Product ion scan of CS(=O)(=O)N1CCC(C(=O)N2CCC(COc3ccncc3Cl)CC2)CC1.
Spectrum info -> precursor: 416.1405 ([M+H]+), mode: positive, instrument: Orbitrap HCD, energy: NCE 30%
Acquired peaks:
98.096 100
287.143 15
162.058 8
190.053 5
130.005 4
